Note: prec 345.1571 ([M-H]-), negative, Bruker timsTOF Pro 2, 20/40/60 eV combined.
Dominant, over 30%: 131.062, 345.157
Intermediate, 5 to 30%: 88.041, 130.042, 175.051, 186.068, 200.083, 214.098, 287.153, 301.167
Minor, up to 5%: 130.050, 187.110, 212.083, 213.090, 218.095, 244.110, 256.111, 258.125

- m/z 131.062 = C8H7N2-
- MolecularFormula: C17H22N4O4
- Enter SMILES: Cc1ccc2[nH]nc(C(=O)N3CCOC(CN(C)CC(=O)O)C3)c2c1
